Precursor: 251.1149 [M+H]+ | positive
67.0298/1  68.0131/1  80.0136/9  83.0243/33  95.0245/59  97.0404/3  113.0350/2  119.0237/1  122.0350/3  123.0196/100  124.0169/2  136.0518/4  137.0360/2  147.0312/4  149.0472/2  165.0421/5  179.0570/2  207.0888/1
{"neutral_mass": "250.1066", "formula": "C11H14N4O3", "fragments": "165.0421 C6H5N4O2+; 147.0312 C6H3N4O+; 97.0404 C4H5N2O+; 95.0245 C4H3N2O+; 83.0243 C3H3N2O+; 80.0136 C4H2NO+", "rdbe": "7", "groups": "methoxy", "smiles": "CCCn1nc(-c2nc(COC)no2)ccc1=O", "instrument": "Bruker timsTOF Pro 2", "collision_energy": "40 eV"}
